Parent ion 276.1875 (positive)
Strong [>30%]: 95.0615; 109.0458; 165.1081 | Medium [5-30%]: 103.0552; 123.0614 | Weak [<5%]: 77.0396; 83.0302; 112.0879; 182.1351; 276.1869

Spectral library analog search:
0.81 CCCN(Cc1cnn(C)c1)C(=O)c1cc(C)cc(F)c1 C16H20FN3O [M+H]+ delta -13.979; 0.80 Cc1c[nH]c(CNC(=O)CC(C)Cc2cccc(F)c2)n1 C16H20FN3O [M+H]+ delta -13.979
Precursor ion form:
[M+H]+
Empirical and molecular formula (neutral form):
C16H22FN3
Interpreted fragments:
165.1081 C11H14F+; 109.0458 C7H6F+; 95.0615 C5H7N2+
Informative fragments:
109.0458 = fluorobenzyl; 77.0396 = phenyl
Substructure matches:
secondary amine, benzene ring, pyrazole, aryl fluoride
Putative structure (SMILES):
Cc1n[nH]cc1CNC(c1ccc(F)cc1)C(C)(C)C
MS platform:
Bruker timsTOF Pro 2
Energy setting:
20/40/60 eV combined
Collision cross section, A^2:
167.8
